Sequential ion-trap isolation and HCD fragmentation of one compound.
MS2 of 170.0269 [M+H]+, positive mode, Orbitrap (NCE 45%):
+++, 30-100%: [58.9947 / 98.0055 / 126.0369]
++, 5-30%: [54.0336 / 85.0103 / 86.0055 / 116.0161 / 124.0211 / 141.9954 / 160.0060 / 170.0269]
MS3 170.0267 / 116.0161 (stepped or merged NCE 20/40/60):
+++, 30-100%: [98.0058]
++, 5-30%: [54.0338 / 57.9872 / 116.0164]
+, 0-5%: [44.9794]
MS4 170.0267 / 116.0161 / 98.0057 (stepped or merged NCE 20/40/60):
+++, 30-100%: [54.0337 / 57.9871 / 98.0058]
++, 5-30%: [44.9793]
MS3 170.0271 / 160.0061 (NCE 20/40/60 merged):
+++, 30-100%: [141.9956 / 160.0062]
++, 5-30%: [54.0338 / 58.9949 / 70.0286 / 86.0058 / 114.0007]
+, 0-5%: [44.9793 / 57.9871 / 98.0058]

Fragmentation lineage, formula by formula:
C7H8NO2S+, minus C3H2O gives C4H6NOS+, minus H2O gives C4H4NS+
FORMULA	C7H7NO2S
NAME	2-cyclopropyl-1,3-thiazole-5-carboxylic acid
SMILES	C(=O)(O)c1cnc(C2CC2)s1
